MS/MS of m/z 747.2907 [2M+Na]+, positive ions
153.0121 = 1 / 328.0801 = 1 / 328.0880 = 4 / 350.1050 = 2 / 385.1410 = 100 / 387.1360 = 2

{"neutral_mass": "362.1510", "formula": "C18H23ClN4O2", "instrument": "Bruker timsTOF Pro 2", "collision_energy": "60 eV", "ccs": "268.8"}
